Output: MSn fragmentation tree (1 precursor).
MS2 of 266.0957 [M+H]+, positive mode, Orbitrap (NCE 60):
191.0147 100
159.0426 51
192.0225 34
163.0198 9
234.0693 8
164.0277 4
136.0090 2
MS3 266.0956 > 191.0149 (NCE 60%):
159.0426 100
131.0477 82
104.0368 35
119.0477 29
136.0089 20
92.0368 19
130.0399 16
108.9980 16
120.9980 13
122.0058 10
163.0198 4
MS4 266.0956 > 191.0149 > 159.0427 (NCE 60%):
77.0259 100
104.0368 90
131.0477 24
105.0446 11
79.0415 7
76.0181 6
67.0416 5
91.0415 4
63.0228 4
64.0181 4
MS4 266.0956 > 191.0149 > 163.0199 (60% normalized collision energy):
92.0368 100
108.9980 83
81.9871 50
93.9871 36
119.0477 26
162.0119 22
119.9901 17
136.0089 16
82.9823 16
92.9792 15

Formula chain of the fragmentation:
C12H16N3O2S+ -(C4H11O)-> C8H5N3OS+ -(S)-> C8H5N3O+
C12H16N3O2S+ -(C4H11O)-> C8H5N3OS+ -(CO)-> C7H5N3S+
Neutral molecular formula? C12H15N3O2S. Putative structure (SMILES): CCCSc1ccc2nc(NC(=O)OC)[nH]c2c1. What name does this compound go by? albendazole.
